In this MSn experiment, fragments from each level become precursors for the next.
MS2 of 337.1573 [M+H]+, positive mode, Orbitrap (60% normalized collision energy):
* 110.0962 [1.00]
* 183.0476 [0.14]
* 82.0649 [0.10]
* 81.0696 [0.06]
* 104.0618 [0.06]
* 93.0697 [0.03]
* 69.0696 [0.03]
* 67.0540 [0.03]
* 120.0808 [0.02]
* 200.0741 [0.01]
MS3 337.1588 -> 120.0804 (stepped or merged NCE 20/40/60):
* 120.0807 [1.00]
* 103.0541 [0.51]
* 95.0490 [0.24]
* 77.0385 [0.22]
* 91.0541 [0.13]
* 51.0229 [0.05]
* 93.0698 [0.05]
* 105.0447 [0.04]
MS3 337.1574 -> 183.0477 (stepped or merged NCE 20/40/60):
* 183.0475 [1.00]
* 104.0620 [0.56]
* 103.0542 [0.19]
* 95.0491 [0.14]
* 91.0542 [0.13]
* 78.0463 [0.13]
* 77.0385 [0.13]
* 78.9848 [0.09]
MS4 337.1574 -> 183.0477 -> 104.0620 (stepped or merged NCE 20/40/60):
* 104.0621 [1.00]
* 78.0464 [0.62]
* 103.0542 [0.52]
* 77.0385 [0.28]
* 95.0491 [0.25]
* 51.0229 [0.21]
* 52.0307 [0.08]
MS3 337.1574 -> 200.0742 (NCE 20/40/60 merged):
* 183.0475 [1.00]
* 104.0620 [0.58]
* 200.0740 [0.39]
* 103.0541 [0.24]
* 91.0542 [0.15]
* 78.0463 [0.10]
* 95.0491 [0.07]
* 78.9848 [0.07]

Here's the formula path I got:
C17H25N2O3S+ -(C9H15NO3S)-> C8H10N+
C17H25N2O3S+ -(C8H14N2O)-> C9H11O2S+ -(CH3O2S)-> C8H8+
C17H25N2O3S+ -(C8H11NO)-> C9H14NO2S+
Formula	C17H24N2O3S
Smiles	C(Cc1ccccc1S(C)(=O)=O)NC(=O)C12CCCC1NCC2
